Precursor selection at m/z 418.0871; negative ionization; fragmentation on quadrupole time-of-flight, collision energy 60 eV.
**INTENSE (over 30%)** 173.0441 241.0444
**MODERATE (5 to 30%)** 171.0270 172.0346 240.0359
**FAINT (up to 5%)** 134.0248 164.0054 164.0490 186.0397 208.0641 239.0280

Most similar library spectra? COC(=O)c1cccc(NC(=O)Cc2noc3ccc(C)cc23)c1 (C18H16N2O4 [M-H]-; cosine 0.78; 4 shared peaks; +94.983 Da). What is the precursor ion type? [M-H]-. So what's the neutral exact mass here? 419.0940. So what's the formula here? C22H17N3O4S. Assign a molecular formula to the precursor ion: C22H16N3O4S-. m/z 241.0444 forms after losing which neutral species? C9H7NO3. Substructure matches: amide; benzene ring; thiophene; pyrimidine. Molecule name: N-(1,3-dioxaindan-5-yl)-2-{6-methyl-4-oxo-5-phenyl-3H,4H-thieno[2,3-d]pyrimidin-3-yl}acetamide. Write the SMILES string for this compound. Cc1sc2ncn(CC(=O)Nc3ccc4c(c3)OCO4)c(=O)c2c1-c1ccccc1.
